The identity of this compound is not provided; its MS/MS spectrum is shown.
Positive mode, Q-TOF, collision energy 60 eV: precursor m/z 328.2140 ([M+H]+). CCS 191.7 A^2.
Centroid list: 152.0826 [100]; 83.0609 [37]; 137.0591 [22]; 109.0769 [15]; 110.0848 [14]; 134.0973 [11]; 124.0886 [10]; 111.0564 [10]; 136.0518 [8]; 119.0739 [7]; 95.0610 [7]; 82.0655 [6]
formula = C18H25N5O
groups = aniline nitrogen; urea; benzene ring; piperazine; pyrazole
smiles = Cc1ccccc1N1CCN(C(=O)Nc2c(C)nn(C)c2C)CC1
